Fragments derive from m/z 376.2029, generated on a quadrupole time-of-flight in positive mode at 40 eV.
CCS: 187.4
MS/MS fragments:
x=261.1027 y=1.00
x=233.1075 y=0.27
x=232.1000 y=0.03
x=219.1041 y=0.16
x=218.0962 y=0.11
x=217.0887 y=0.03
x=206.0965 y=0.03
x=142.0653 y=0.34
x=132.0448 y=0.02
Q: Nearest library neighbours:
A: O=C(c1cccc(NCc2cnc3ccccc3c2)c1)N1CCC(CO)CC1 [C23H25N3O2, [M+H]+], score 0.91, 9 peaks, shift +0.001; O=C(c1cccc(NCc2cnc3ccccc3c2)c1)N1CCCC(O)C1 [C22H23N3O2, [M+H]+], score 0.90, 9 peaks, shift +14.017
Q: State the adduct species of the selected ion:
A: [M+H]+
Q: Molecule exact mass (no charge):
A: 375.1947
Q: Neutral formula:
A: C23H25N3O2
Q: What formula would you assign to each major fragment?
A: 261.1027 C17H13N2O+; 233.1075 C16H13N2+; 142.0653 C10H8N+
Q: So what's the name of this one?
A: [1-(3-{[(quinolin-3-yl)methyl]amino}benzoyl)piperidin-3-yl]methanol
Q: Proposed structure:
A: O=C(c1cccc(NCc2cnc3ccccc3c2)c1)N1CCCC(CO)C1
